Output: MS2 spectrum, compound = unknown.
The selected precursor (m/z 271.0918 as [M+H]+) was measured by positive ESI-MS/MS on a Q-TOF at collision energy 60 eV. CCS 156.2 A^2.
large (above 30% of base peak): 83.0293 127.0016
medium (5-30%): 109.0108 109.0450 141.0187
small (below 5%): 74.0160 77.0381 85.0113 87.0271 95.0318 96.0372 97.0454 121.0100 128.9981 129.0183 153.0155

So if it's [M+H]+, the molecule itself is 271.0918 - 1.0073 = 270.0845 Da.
Only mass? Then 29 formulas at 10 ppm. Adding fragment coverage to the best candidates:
C9H16F2N2O3S -1.7 ppm, 56%
C12H15FN2O2S +2.6 ppm, 99%
C17H12F2O -4.1 ppm, 52%
C14H13F3O2 -8.3 ppm, 89%
Since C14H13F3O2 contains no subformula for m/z 141.0187, and C12H15FN2O2S yields C7H6FS+, the latter is preferred.
The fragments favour C12H15FN2O2S (+2.6 ppm; RDBE 6).
Breaking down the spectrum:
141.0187 C7H6FS+, loss of C5H10N2O2
127.0016 C6H4FS+, loss of C6H12N2O2
109.0450 C7H6F+, loss of C5H10N2O2S; fluorobenzyl
109.0108 C6H5S+, loss of C6H11FN2O2
77.0381 C6H5+, loss of C6H11FN2O2S; phenyl
Rough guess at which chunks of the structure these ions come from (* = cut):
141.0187 *C(*)Sc1ccccc1F
127.0016 *Sc1ccccc1F
109.0108 *Sc1ccccc1*
77.0381 *c1ccccc1*
The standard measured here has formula C12H15FN2O2S and structure C(N)(=O)NC(=O)C(Sc1ccccc1F)C(C)C.
Alternative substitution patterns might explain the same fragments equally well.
